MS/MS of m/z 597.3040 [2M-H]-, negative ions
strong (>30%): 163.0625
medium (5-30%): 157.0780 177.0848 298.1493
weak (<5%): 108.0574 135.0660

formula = C13H19F2N5O
precursor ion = C26H37F4N10O2-
groups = urea; piperidine
smiles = FC1(F)CCN(C(=O)NCc2nc(C3CC3)n[nH]2)CC1C
instrument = Bruker timsTOF Pro 2
collision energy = 60 eV
ccs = 235.4
